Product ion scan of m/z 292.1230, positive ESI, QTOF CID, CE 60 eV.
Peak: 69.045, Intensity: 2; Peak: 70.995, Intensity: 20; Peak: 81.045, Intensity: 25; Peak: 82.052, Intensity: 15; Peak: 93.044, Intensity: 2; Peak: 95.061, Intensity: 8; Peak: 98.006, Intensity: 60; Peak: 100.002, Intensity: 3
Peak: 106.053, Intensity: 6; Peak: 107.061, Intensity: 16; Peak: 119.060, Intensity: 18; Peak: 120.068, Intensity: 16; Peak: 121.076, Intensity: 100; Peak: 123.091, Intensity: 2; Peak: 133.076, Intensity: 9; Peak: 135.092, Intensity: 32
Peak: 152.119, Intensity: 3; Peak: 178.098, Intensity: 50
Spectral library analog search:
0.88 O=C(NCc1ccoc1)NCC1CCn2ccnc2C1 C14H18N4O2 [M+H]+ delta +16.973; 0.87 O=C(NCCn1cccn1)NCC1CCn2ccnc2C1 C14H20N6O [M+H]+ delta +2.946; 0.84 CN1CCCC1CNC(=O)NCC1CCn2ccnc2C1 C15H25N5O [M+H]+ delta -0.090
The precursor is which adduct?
[M+H]+
Give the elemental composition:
C13H17N5OS
Determine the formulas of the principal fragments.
178.098 C9H12N3O+, 121.076 C7H9N2+, 98.006 C4H4NS+
What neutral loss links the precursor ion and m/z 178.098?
C4H6N2S
Annotated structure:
O=C(NCc1cscn1)NCC1CCn2ccnc2C1
